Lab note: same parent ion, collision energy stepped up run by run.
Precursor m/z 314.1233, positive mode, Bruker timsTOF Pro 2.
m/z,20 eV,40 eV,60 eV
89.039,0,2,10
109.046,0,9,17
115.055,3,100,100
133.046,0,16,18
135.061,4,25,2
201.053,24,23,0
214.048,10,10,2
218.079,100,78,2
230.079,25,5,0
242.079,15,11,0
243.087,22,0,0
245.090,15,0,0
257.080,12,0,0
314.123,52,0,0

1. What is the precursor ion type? [M+H]+
2. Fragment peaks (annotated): 230.079 C11H11F3NO+; 218.079 C10H11F3NO+; 214.048 C10H7F3NO+; 201.053 C10H8F3O+
3. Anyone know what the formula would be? C13H14F3N5O
4. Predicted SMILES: Cn1nnc(CNC2(c3cccc(OC(F)(F)F)c3)CC2)n1
5. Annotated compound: N-[(2-methyl-2H-1,2,3,4-tetrazol-5-yl)methyl]-1-[3-(trifluoromethoxy)phenyl]cyclopropan-1-amine
